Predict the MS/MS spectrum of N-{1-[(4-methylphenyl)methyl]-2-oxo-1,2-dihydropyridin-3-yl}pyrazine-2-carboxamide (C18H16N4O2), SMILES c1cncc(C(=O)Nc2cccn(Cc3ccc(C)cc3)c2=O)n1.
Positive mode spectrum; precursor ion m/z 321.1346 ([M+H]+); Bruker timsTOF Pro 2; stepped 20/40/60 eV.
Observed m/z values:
[77.039,83] / [79.055,76] / [103.055,62] / [105.070,999] / [217.072,20] / [321.135,60]
